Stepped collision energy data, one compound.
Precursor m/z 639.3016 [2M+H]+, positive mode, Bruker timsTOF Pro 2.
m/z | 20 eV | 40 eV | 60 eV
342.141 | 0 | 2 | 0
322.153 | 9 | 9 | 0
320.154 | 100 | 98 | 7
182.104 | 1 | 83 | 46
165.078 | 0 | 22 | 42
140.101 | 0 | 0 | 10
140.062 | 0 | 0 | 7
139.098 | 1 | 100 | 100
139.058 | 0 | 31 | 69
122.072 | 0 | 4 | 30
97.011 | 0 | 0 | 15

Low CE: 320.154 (C15H22N5OS+) most intense. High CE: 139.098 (C6H11N4+) most intense.
Formula: C15H21N5OS
What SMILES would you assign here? CC(C)C(NC(=O)NCc1nnc2n1CCC2)c1cccs1
